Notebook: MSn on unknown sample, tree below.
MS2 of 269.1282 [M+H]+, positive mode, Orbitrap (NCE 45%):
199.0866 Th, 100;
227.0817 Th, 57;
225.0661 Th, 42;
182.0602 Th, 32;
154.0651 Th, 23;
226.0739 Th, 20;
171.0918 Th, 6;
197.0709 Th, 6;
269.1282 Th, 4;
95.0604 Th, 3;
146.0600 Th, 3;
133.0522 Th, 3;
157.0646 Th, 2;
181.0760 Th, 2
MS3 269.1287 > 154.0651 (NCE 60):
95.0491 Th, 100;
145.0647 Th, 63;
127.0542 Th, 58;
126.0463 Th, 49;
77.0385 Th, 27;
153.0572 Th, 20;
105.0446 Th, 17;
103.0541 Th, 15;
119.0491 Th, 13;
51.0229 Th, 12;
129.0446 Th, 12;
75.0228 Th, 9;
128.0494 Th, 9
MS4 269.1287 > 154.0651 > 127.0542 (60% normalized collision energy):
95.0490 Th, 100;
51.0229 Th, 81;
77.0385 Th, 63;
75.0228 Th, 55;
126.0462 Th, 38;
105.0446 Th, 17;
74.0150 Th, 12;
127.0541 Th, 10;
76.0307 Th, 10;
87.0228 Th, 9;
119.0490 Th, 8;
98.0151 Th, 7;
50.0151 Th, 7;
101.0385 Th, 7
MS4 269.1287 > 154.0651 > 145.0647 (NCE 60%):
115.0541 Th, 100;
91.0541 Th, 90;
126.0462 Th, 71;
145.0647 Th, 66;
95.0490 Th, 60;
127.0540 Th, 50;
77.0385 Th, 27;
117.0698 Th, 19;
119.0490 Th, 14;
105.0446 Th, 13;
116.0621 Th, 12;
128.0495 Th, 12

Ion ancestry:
C16H17N2O2+ -(C5H9NO2)-> C11H8N+ -(CHN)-> C10H7+
- MolecularFormula: C16H16N2O2
- Predicted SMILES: CC(C)Oc1ccccc1-c1cnc2c(c1)CC(=O)N2
